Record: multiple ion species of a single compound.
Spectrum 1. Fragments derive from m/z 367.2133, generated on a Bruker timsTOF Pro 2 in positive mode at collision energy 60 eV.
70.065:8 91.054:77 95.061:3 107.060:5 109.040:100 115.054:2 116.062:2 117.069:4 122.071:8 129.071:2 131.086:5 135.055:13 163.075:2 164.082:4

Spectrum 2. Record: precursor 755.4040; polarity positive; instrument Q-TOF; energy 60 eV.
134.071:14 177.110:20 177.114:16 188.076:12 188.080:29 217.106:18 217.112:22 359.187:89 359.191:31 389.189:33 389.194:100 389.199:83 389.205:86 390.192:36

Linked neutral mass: 366.2060 from 367.2133 as [M+H]+, 366.2074 from 755.4040 as [2M+Na]+
Question: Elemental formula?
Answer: C21H26N4O2
Question: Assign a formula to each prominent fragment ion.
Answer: from the [M+H]+ precursor, 135.055 C7H7N2O+; 122.071 C6H8N3+; 109.040 C5H5N2O+; 91.054 C7H7+; 70.065 C4H8N+
Question: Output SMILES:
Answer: Cc1cc(C(=O)N(C)C2CN(C(=O)CC3CC3Cc3ccccc3)C2)[nH]n1
